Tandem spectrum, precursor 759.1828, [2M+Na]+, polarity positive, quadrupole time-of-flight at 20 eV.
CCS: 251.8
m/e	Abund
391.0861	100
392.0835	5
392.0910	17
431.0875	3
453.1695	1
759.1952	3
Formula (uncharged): C17H21ClN2O3S
